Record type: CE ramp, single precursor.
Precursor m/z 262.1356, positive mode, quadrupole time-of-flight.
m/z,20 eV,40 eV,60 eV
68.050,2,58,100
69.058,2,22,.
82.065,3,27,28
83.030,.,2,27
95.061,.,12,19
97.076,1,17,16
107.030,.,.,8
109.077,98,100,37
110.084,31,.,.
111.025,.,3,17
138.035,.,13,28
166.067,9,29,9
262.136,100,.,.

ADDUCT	[M+H]+
FRAGMENTS	166.067 C9H9FNO+, 138.035 C7H5FNO+, 111.025 C6H4FO+, 110.084 C6H10N2+, 97.076 C5H9N2+, 95.061 C5H7N2+, 83.030 C5H4F+
FORMULA	C14H16FN3O
SMILES	Cc1nn(C)cc1CN1CCOc2cc(F)ccc21
